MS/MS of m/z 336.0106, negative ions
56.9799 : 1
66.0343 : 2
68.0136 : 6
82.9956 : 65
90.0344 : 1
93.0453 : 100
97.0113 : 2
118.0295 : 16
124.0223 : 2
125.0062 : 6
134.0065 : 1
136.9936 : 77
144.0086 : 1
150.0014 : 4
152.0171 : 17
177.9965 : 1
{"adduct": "[M-H]-", "formula": "C13H11N3O4S2", "class": "Carboxylic acids and derivatives / Amino acids, peptides, and analogues", "groups": "amide; sulfonamide; pyridine; thiophene", "smiles": "CN1C(C(=O)Nc2ccccn2)=C(O)c2sccc2S1(=O)=O", "name": "tenoxicam", "instrument": "Orbitrap ID-X", "collision_energy": "NCE 60%"}
